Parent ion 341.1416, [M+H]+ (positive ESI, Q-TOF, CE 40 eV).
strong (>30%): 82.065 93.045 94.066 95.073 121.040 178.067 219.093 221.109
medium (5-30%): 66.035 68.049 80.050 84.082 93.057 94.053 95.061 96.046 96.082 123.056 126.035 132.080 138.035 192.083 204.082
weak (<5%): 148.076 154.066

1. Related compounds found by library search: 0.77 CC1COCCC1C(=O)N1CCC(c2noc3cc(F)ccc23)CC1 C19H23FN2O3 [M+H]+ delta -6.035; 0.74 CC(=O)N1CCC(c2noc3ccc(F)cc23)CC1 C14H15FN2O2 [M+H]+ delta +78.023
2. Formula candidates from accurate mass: C18H17FN4O2 (+2.3 ppm), C13H18ClFN8 (+4.8 ppm), C13H15F3N8 (-8.4 ppm), C16H27Cl2FO2 (-8.5 ppm); 60 CHNOPSFCl formulas within 10 ppm
3. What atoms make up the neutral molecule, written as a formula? C18H17FN4O2
4. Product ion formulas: 221.109 C12H14FN2O+, 219.093 C12H12FN2O+, 204.082 C12H11FNO+, 178.067 C10H9FNO+, 121.040 C6H5N2O+, 95.061 C5H7N2+, 93.045 C5H5N2+, 82.065 C5H8N+
5. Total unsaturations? 12
6. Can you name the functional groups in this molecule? amide, benzene ring, piperidine, pyrimidine, aryl fluoride
7. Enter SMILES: C1CC(c2noc3cc(F)ccc23)CCN1C(=O)Cc1cncnc1
